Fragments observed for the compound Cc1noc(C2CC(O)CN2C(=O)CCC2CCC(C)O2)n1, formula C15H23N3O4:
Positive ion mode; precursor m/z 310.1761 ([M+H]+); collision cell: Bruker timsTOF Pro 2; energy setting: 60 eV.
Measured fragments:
81.070   999 | 86.060   820 | 95.086   658 | 79.054   634 | 77.039   202 | 93.070   163 | 68.050   126 | 85.029   78 | 111.056   74 | 83.024   60 | 67.054   55 | 91.054   49 | 105.070   33 | 85.040   28 | 123.081   24
